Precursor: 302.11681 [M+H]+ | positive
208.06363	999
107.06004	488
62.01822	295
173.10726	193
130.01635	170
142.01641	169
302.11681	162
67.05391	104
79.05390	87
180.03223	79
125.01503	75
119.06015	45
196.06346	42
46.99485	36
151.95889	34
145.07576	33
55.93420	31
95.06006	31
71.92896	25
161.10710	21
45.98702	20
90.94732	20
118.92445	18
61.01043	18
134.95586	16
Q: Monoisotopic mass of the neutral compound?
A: 301.1094
Q: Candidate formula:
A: C15H16ClN5
Q: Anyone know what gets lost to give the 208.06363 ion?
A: C5H6N2
Q: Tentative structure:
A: Clc1cnc(N2CCC3CN(c4ccccn4)CC32)nc1
Q: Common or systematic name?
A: 5-chloro-2-[5-(pyridin-2-yl)-octahydropyrrolo[3,4-b]pyrrol-1-yl]pyrimidine
Q: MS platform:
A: Orbitrap ID-X
Q: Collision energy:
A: NCE 45
